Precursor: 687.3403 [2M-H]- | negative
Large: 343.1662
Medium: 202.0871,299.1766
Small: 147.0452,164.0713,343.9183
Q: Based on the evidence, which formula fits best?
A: C19H24N2O4
Q: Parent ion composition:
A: C38H47N4O8-
Q: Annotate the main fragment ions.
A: 343.1662 C19H23N2O4-; 299.1766 C18H23N2O2-; 202.0871 C12H12NO2-
Q: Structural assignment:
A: C1CCCC1N1CC(C(=O)NC(Cc2ccccc2)C(=O)O)CC1=O
Q: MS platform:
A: Bruker timsTOF Pro 2
Q: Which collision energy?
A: 40 eV
Q: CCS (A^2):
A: 256.1
